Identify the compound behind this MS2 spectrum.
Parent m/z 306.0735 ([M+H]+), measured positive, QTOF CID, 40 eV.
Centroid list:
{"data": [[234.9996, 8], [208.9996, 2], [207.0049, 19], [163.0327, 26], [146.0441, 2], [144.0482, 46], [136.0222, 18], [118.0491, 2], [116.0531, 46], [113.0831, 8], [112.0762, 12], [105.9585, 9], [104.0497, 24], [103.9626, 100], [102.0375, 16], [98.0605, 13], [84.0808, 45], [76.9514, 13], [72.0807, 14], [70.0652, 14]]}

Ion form [M+H]+; neutral M computed as 306.0735 - 1.0073 = 305.0662.
How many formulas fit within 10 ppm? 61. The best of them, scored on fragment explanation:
C14H15N3OS2 +1.9 ppm, 95%
C11H16FN3O2S2 -1.9 ppm, 89%
C12H20NO2PS2 -3.6 ppm, 83%
The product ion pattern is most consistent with C14H15N3OS2 (mass error +1.9 ppm, RDBE 9).
Consistent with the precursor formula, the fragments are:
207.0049 C9H7N2S2+, loss of C5H9NO
163.0327 C8H7N2S+, loss of C6H9NOS
144.0482 C6H10NOS+, loss of C8H6N2S
116.0531 C5H10NS+, loss of C9H6N2OS
102.0375 C4H8NS+, loss of C10H8N2OS
84.0808 C5H10N+, loss of C9H6N2OS2
70.0652 C4H8N+, loss of C10H8N2OS2; pyrrolinium (proline/pyrrolidine immonium)
Suggested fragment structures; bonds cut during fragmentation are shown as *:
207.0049 *CSc1nc(-c2ccccc2)ns1
163.0327 *c1nc(-c2ccccc2)ns1
144.0482 *SCC(=O)N1CCCC1
70.0652 *N1CCCC1
The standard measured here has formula C14H15N3OS2 and structure O=C(CSc1nc(-c2ccccc2)ns1)N1CCCC1.
